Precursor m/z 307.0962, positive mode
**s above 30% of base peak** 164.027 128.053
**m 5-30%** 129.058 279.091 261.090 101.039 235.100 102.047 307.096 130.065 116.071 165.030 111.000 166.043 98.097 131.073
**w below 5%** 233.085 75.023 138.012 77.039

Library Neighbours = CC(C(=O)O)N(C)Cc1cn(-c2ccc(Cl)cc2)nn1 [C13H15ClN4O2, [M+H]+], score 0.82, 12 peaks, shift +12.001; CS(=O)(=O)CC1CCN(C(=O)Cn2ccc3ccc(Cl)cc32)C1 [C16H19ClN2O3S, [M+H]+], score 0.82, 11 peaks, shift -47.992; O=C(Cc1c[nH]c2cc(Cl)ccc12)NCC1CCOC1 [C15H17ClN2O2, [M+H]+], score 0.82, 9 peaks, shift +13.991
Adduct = [M+H]+
Formula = C14H15ClN4O2
Diagnostic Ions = 77.039 = phenyl
Groups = carboxylic acid, tertiary amine, benzene ring, pyrrolidine, aryl chloride
Smiles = O=C(O)C1CCCN1Cc1cn(-c2ccc(Cl)cc2)nn1
Instrument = Bruker timsTOF Pro 2
Collision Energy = stepped 20/40/60 eV
Ccs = 174.3
